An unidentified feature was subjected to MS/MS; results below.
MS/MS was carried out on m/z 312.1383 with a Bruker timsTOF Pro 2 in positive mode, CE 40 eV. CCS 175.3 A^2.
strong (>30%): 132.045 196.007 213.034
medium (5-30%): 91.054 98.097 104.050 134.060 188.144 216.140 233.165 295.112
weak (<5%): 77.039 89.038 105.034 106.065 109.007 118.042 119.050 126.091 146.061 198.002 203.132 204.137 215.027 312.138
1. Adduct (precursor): [M+H]+
2. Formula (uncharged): C14H21N3O3S
3. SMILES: CC1CCCCN1C(=O)c1ccc(CNS(N)(=O)=O)cc1
